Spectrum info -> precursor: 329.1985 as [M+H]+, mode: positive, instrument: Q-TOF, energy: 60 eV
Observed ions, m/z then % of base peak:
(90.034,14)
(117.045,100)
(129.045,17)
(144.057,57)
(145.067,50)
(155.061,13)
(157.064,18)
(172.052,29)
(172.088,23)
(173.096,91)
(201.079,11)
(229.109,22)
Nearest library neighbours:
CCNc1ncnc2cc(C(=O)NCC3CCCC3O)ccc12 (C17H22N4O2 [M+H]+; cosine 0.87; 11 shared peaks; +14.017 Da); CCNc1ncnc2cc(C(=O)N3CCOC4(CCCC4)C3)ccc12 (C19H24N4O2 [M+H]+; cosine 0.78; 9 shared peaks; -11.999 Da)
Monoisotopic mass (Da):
328.1899
Formula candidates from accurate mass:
C15H25FN4O3 (+0.5 ppm), C18H24N4O2 (+4.0 ppm), C13H30FN2O4P (-4.6 ppm), C13H24F4N4O (+7.9 ppm), C11H21FN10O (+8.7 ppm); 27 CHNOPSFCl formulas within 10 ppm
What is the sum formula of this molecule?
C18H24N4O2
Ion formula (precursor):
C18H25N4O2+
Deduced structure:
CCNc1ncnc2cc(C(=O)N3CCC(COCC)C3)ccc12
